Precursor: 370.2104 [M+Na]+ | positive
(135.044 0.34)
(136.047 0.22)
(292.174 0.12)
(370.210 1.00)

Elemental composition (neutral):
C19H29N3O3
Annotate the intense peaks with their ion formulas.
135.044 C8H7O2+
Characteristic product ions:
135.044 = methylenedioxybenzyl or methoxybenzoyl
Suggested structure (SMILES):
CCN(CC)C(=O)CN1CCCN(C(=O)c2ccccc2OC)CC1
Which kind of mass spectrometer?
Orbitrap ID-X
Which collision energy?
20% (normalized)
